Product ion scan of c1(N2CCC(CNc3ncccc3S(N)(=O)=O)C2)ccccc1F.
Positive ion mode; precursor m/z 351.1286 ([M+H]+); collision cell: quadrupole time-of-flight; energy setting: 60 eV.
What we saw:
m/z | Int. | assignment
77.0391 | 24 | C6H5+
78.0344 | 65 | 
93.0454 | 73 | 
95.0296 | 27 | C6H4F+
105.0450 | 33 | C6H5N2+
107.0607 | 17 | C6H7N2+
109.0448 | 10 | C7H6F+
117.0453 | 12 | 
122.0406 | 100 | C7H5FN+
124.0560 | 66 | C7H7FN+
131.0617 | 24 | 
135.0482 | 16 | 
136.0557 | 18 | C8H7FN+
145.0761 | 12 | C9H9N2+
148.0567 | 16 | C9H7FN+
161.0639 | 32 | 
162.0711 | 18 | C10H9FN+
163.0786 | 10 | 
176.0874 | 41 | C11H11FN+
198.0340 | 15 | 
Ion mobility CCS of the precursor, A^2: 175.5
